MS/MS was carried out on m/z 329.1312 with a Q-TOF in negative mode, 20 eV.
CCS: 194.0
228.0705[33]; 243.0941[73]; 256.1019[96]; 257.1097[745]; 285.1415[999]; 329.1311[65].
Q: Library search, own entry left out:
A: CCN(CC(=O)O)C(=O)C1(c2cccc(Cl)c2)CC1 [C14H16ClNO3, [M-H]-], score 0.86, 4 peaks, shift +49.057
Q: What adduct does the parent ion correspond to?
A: [M-H]-
Q: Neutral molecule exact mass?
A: 330.1380
Q: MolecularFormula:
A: C18H19FN2O3
Q: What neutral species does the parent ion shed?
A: CO2 (carbon dioxide) to 285.1415
Q: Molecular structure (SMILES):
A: CCOc1ccc(C=Cc2ncc(C(=O)O)c(C(C)C)n2)cc1F
